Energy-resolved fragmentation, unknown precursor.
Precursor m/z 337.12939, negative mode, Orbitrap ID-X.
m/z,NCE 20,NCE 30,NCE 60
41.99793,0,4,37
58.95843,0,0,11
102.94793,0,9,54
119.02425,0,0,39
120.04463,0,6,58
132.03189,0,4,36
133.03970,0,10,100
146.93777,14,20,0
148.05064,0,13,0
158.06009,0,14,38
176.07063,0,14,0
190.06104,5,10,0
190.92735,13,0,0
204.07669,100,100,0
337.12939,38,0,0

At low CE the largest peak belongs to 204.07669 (C10H10N3O2-); by high CE, 133.03970 (C7H5N2O-) is largest.
Q: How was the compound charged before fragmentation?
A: [M-H]-
Q: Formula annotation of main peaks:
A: 204.07669 C10H10N3O2-; 148.05064 C7H6N3O-; 133.03970 C7H5N2O-; 132.03189 C7H4N2O-; 120.04463 C7H6NO-; 119.02425 C6H3N2O-; 41.99793 CNO-
Q: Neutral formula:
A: C18H18N4O3
Q: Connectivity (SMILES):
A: CCc1nnc(-c2ccc(=O)n(CC(=O)Nc3ccc(C)cc3)c2)o1
Q: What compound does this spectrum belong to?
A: 2-[5-(5-ETHYL-1,3,4-OXADIAZOL-2-YL)-2-OXO-1,2-DIHYDROPYRIDIN-1-YL]-N-(4-METHYLPHENYL)ACETAMIDE
